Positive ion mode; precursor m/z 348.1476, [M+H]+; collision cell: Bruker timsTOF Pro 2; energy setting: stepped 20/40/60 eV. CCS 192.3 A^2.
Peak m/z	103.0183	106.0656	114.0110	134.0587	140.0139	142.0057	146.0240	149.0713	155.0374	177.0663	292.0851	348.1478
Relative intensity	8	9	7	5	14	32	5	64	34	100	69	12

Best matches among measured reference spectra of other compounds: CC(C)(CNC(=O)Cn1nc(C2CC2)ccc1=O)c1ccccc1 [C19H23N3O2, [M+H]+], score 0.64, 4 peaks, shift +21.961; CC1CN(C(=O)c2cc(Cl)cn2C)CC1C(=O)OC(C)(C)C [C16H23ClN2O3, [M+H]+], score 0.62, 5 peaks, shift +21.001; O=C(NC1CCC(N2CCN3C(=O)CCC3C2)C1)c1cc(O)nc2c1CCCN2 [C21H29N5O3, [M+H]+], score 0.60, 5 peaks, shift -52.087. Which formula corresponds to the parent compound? C18H22ClN3O2. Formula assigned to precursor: C18H23ClN3O2+. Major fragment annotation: 292.0851 C14H15ClN3O2+; 177.0663 C9H9N2O2+; 155.0374 C7H8ClN2+; 149.0713 C8H9N2O+; 142.0057 C6H5ClNO+. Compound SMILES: CN(C(=O)c1cc(Cl)cn1C)c1ccc(C(=O)NC(C)(C)C)cc1.
